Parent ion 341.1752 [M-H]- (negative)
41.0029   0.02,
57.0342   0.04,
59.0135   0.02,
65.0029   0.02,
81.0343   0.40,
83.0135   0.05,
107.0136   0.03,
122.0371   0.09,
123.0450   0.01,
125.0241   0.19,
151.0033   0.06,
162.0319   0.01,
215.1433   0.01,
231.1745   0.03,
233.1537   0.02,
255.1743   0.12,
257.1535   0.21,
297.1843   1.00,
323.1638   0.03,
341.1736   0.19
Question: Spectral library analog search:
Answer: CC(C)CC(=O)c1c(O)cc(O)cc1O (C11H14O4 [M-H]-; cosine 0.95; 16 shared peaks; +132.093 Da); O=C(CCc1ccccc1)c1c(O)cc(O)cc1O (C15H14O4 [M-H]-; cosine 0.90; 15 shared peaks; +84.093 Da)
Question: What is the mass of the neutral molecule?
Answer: 342.1831
Question: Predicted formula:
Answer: C21H26O4
Question: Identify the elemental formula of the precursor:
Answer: C21H25O4-
Question: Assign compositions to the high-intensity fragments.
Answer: 297.1843 C20H25O2-, 151.0033 C7H3O4-, 125.0241 C6H5O3-, 122.0371 C7H6O2-, 81.0343 C5H5O-
Question: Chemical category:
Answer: Carbonyl compounds
Question: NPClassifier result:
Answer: Polyketides > Phloroglucinols
Question: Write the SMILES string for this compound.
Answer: O=C(CCCCCCCCc1ccccc1)c1c(O)cc(O)cc1O
Question: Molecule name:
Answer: 9-phenyl-1-(2,4,6-trihydroxyphenyl)nonan-1-one
Question: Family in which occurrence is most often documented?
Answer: Myristicaceae
Question: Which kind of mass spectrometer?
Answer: Orbitrap ID-X
Question: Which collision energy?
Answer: 45% (normalized)
